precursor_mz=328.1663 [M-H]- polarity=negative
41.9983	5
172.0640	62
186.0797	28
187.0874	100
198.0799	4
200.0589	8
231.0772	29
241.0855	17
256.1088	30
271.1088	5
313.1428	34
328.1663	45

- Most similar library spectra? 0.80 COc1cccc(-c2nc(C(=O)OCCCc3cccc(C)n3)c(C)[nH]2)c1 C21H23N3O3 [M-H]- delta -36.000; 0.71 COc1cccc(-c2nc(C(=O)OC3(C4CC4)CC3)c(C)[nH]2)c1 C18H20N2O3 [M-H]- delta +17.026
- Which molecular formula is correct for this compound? C18H23N3O3
- SMILES: COc1cccc(-c2nc(C(=O)N3CCOCC3(C)C)c(C)[nH]2)c1
- Compound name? 4-[2-(3-methoxyphenyl)-5-methyl-1H-imidazole-4-carbonyl]-3,3-dimethylmorpholine
- Instrument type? Orbitrap ID-X
- Energy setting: NCE 45
